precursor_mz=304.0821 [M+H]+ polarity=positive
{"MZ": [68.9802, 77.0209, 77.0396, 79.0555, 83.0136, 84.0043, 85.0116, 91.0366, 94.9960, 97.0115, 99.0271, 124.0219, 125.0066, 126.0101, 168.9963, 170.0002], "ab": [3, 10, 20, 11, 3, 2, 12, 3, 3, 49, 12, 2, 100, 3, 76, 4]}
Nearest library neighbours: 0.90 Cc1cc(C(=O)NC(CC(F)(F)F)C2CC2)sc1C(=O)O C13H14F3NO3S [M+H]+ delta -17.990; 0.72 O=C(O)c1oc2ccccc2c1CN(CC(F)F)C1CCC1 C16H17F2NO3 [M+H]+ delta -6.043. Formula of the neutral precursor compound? C13H15F2NO3S. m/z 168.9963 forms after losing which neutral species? C6H11F2N. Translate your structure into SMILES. C=CCC(C)(NC(=O)c1cc(C)c(C(=O)O)s1)C(F)F. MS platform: Bruker timsTOF Pro 2. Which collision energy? 60 eV. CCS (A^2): 164.6.
